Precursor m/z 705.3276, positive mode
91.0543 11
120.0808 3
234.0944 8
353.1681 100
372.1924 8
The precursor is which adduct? [2M+H]+
Give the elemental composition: C18H22F2N2O3
Connectivity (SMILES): O=C1CC(C(=O)N2CCC(O)(C(F)F)CC2)CN1Cc1ccccc1
Exam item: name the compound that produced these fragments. 1-benzyl-4-[4-(difluoromethyl)-4-hydroxypiperidine-1-carbonyl]pyrrolidin-2-one
Instrument: Bruker timsTOF Pro 2
Energy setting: 40 eV
CCS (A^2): 256.8
